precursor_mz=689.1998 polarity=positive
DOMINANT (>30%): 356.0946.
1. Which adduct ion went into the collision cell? [2M+Na]+
2. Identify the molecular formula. C12H14F3N5O3
3. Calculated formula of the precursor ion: C24H28F6N10NaO6+
4. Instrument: Bruker timsTOF Pro 2
5. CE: 20 eV
6. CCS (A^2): 253.1
